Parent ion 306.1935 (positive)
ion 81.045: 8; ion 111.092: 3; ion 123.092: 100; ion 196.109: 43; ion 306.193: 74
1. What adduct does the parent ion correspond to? [M+H]+
2. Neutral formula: C15H23N5O2
3. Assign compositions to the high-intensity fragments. 196.109 C9H14N3O2+, 123.092 C7H11N2+, 81.045 C4H5N2+
4. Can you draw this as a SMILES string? CC(C)n1ccnc1CN1CC(O)C(Oc2cnn(C)c2)C1
5. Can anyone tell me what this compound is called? (3R,4R)-4-[(1-methyl-1H-pyrazol-4-yl)oxy]-1-{[1-(propan-2-yl)-1H-imidazol-2-yl]methyl}pyrrolidin-3-ol
6. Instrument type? Bruker timsTOF Pro 2
7. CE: 20 eV
8. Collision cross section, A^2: 174.3
